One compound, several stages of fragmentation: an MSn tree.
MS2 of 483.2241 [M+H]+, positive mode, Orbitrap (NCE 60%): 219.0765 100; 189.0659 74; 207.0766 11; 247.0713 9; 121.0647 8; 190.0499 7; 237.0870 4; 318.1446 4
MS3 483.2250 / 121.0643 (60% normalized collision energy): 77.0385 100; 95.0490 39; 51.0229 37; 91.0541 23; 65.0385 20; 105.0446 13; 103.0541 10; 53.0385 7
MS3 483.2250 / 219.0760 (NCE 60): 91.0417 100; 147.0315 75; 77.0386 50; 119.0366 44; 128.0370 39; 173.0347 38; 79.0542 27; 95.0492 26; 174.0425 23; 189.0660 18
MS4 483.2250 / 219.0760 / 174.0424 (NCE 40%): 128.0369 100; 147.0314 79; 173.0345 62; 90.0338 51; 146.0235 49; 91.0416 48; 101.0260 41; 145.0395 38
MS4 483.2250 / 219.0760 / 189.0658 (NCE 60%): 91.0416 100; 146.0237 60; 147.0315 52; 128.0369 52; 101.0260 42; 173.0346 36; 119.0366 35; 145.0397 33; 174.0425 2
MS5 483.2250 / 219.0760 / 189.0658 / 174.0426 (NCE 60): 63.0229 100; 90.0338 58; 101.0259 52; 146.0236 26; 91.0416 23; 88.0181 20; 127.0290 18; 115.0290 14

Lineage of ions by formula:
C25H31N4O6+, minus C17H22N4O5 gives C8H9O+
C25H31N4O6+, minus C14H20N2O3 gives C11H11N2O3+, minus C2H5O gives C9H6N2O2+
C25H31N4O6+, minus C14H20N2O3 gives C11H11N2O3+, minus CH2O gives C10H9N2O2+, minus CH3 gives C9H6N2O2+
{"formula": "C25H30N4O6", "class": "Organic acids and derivatives > Carboxylic acids and derivatives > Amino acids, peptides, and analogues", "smiles": "COc1cc2ncn(CC(=O)NC(C(=O)NCCc3ccc(O)cc3)C(C)C)c(=O)c2cc1OC"}
